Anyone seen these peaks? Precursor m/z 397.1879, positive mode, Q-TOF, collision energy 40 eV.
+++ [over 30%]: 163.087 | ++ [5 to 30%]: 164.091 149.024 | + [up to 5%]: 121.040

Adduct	[M+H]+
Formula	C21H24N4O4
Groups	amide, benzene ring, piperazine, pyrazole
Name	1-(1,3-dioxaindane-5-carbonyl)-4-{5-methyl-4H,5H,6H,7H-pyrazolo[1,5-a]pyridine-3-carbonyl}piperazine
Smiles	CC1CCn2ncc(C(=O)N3CCN(C(=O)c4ccc5c(c4)OCO5)CC3)c2C1
